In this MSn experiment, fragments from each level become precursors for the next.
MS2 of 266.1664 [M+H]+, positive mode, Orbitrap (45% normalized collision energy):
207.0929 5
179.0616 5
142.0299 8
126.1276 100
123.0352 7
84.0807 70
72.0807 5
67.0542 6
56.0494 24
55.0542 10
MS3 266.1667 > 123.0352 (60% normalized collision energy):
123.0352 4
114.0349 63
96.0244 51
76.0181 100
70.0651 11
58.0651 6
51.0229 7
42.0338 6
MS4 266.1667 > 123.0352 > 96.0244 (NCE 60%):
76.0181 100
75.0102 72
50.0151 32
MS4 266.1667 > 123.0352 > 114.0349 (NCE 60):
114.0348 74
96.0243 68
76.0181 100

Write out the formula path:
C14H21FN3O+ -(C8H17NO)-> C6H4FN2+ -(CHN)-> C5H3FN+
formula	C14H20FN3O
smiles	CC(C)N1CCC(NC(=O)c2ccc(F)cn2)CC1
